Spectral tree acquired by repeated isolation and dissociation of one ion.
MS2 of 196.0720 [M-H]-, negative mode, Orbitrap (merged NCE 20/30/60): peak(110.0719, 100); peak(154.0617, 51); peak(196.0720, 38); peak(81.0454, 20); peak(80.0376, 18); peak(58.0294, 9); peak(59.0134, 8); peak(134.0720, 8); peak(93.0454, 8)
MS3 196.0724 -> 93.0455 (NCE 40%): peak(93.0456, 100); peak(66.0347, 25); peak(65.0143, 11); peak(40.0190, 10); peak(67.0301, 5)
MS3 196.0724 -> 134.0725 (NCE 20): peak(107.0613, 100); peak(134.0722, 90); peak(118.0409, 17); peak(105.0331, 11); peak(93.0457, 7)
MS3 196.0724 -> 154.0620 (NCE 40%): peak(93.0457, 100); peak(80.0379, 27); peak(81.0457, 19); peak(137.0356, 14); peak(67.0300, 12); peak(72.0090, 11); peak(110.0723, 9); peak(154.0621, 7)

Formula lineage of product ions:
C8H10N3O3- -(C3H5NO3)-> C5H5N2-
C8H10N3O3- -(CH2O3)-> C7H8N3-
C8H10N3O3- -(C2H2O)-> C6H8N3O2-
Formula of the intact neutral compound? C8H11N3O3
Into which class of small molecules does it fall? Carboxylic acids and derivatives / Amino acids, peptides, and analogues
Assigned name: N-Acetyl-L-histidine
Suggested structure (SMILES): CC(=O)NC(Cc1cnc[nH]1)C(=O)O
Reported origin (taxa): Caenorhabditis elegans
